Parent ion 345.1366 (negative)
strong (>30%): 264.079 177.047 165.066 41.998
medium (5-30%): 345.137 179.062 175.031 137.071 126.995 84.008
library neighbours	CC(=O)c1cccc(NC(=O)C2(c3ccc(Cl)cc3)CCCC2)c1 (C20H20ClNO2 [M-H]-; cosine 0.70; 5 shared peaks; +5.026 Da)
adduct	[M-H]-
formula	C19H23ClN2O2
fragments	264.079 C14H15ClNO2-; 177.047 C11H10Cl-; 165.066 C8H9N2O2-; 137.071 C7H9N2O-; 84.008 C3H2NO2-; 41.998 CNO-
smiles	C(=O)(NCC(O)c1cccn1C)C1(c2ccc(Cl)cc2)CCCC1
instrument	Orbitrap ID-X
collision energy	NCE 30%
